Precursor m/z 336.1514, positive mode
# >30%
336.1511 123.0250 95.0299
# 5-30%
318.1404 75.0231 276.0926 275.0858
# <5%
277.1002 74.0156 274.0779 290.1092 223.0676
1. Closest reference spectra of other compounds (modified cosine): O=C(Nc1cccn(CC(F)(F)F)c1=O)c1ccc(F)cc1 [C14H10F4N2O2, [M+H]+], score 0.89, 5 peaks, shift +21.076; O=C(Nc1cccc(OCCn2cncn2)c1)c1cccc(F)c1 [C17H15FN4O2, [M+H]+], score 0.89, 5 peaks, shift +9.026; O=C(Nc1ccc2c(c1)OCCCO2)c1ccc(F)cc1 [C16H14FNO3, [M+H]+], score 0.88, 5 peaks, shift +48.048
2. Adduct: [M+H]+
3. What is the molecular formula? C20H18FN3O
4. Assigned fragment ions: 318.1404 C20H17FN3+, 123.0250 C7H4FO+, 95.0299 C6H4F+
5. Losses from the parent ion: H2O (water) to 318.1404
6. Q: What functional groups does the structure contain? amide; benzene ring; imidazole; aryl fluoride
7. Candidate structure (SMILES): O=C(Nc1ccccc1-c1ncc2n1CCCC2)c1ccc(F)cc1
8. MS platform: Bruker timsTOF Pro 2
9. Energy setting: 20/40/60 eV combined
10. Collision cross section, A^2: 179.9
